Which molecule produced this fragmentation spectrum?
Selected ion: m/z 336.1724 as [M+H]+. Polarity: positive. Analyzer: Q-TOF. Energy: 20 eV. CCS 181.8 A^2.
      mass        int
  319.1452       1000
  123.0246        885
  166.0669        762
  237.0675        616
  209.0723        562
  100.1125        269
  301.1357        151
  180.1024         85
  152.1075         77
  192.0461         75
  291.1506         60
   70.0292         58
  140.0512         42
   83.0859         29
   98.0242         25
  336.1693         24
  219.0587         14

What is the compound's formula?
C17H22FN3O3
Canonical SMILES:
NC(=O)CC(NC(=O)c1ccccc1F)C(=O)NC1CCCCC1
